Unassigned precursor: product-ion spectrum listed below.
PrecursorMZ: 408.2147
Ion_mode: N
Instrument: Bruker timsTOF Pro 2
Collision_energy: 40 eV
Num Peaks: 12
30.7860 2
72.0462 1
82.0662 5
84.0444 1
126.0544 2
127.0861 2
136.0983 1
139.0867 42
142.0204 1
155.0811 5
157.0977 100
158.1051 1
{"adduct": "[M+HCOO]-", "formula": "C19H29N3O4", "smiles": "C(C)(C)Oc1cc(C)ccc1CNC(=O)N1CC(O)C(CC(=O)NC)C1"}
